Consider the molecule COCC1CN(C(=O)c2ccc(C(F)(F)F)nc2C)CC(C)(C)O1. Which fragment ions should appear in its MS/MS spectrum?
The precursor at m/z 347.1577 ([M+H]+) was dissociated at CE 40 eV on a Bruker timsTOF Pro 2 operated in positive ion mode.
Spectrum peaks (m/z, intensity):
strong (>30%): 188.0324 160.0379 190.0484
medium (5-30%): 168.0261 140.0313 170.0419
weak (<5%): 84.0818 158.1179 142.0475 347.1592
CCS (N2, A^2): 178.9
